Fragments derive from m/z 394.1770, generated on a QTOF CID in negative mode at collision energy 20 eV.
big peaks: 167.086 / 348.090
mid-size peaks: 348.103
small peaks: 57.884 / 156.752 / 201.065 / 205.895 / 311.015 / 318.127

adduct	[M+HCOO]-
neutral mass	349.1790
candidate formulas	C21H23N3O2 (-0.7 ppm), C14H28N3O5P (+6.1 ppm), C13H27F4N3OS (-6.6 ppm), C16H29FNO4P (-8.7 ppm), C17H29ClFNO3 (-9.2 ppm); 37 CHNOPSFCl formulas within 10 ppm
formula	C21H23N3O2
precursor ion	C22H24N3O4-
fragments	167.086 C13H11-
smiles	Cc1ocnc1CNC(=O)NC(C)C(c1ccccc1)c1ccccc1
